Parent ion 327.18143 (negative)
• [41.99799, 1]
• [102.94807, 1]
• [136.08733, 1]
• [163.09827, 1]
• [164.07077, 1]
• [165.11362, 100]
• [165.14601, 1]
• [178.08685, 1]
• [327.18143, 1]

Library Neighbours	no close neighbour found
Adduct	[M-H]-
Formula	C18H24N4O2
Rdbe	9
Smiles	COc1cccc(CCC(=O)N2CCC(c3n[nH]c(C)n3)CC2)c1
Name	3-(3-METHOXYPHENYL)-1-[4-(5-METHYL-4H-1,2,4-TRIAZOL-3-YL)PIPERIDIN-1-YL]PROPAN-1-ONE
Instrument	Orbitrap ID-X
Collision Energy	45% (normalized)
